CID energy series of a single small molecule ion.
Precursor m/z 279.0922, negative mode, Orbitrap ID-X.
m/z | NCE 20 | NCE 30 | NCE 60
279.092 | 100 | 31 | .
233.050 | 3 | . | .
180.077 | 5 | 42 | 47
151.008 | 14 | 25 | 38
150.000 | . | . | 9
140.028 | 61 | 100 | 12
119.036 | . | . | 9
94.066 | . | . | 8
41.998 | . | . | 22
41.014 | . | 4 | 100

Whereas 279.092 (C12H15N4O2S-) is the most intense fragment under gentle conditions, 41.014 (CHN2-) prevails under harsh ones.
Question: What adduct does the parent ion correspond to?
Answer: [M-H]-
Question: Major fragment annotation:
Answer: 151.008 C5H3N4S-, 140.028 C5H6N3S-, 41.998 CNO-, 41.014 CHN2-
Question: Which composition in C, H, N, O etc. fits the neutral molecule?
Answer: C12H16N4O2S
Question: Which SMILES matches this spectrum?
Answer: O=C(Nc1nc(C2CC2)ns1)N1CCC2(O)CC2C1
